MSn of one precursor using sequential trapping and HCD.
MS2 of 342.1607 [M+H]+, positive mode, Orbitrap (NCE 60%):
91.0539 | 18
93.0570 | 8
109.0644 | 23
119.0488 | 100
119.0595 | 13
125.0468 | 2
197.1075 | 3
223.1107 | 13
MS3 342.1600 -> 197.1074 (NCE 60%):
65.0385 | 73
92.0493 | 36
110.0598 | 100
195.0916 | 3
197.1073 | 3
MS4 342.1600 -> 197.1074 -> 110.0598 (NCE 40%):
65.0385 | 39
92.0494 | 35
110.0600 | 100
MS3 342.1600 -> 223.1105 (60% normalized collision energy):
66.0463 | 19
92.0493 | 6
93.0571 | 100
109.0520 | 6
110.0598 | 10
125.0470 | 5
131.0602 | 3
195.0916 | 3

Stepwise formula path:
C22H20N3O+ -(C8H7O)-> C14H13N3+
What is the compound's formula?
C22H19N3O
Which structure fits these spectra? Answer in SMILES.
Cc1cccc(C(=O)Nc2c(-c3ccccc3)nc3cc(C)ccn23)c1
